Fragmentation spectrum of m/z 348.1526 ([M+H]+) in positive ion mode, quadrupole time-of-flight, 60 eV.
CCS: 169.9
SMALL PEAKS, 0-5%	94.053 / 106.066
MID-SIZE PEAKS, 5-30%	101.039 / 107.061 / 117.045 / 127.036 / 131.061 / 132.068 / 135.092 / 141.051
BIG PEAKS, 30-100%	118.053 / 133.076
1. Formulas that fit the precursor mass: C18H19F2N3O2 (+2.3 ppm), C12H21N5O7 (+3.5 ppm), C23H22ClN (+3.6 ppm), C12H22ClN7O3 (-5.6 ppm), C11H24F2N3O5P (+9.1 ppm); 61 CHNOPSFCl formulas within 10 ppm
2. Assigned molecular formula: C18H19F2N3O2
3. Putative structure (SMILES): C1CC(NC(=O)CCc2cccc(F)c2F)(c2ncccn2)CCO1
